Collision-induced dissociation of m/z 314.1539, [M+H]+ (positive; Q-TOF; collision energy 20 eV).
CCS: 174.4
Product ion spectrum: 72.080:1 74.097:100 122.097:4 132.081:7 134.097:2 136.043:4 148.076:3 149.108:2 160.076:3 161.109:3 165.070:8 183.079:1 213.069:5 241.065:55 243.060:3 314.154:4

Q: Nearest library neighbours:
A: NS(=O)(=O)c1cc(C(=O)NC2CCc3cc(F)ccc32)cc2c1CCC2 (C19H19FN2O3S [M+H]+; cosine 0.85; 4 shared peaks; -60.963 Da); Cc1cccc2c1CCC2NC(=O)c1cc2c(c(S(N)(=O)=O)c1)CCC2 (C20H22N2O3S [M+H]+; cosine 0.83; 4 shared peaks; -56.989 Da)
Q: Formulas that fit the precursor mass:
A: C14H23N3O3S (+2.0 ppm), C12H25F2N3S2 (+2.6 ppm), C11H21F2N3O5 (+5.4 ppm), C10H23N3O8 (-6.0 ppm); 33 CHNOPSFCl formulas within 10 ppm
Q: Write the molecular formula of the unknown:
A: C14H23N3O3S
Q: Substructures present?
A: amide; sulfonamide; benzene ring
Q: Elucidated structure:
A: CCc1cccc(NC(=O)CNS(=O)(=O)N(CC)CC)c1
Q: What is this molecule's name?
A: 2-[(diethylsulfamoyl)amino]-N-(3-ethylphenyl)acetamide
